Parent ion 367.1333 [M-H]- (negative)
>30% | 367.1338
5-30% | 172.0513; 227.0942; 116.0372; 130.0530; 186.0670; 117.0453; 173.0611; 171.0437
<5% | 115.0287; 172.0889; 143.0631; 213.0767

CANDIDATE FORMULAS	C20H21ClN4O (+0.5 ppm), C14H25FN2O6S (-3.1 ppm), C13H18ClFN10 (+4.7 ppm), C16H27Cl2FN2O2 (-7.6 ppm); 99 CHNOPSFCl formulas within 10 ppm
FORMULA	C20H21ClN4O
SMILES	CC(c1ccc(Cl)cc1)N1CCN(C(=O)c2ccc3cc[nH]c3n2)CC1
INSTRUMENT	Bruker timsTOF Pro 2
COLLISION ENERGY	40 eV
CCS	198.4
